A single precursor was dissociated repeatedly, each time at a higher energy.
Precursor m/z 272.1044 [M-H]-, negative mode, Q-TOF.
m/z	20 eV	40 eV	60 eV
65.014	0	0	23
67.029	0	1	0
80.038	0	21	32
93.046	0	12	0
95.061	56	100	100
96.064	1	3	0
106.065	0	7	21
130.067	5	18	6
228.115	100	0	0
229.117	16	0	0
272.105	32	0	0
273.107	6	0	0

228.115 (C13H14N3O-) dominates at low energy and 95.061 (C5H7N2-) at high energy.
Label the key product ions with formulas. 228.115 C13H14N3O-; 106.065 C7H8N-; 95.061 C5H7N2-; 93.046 C5H5N2-; 80.038 C4H4N2-; 65.014 C3HN2-
Which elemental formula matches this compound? C14H15N3O3
Proposed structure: CCc1cc(C(=O)Nc2ccc(C)c(C(=O)O)c2)n[nH]1
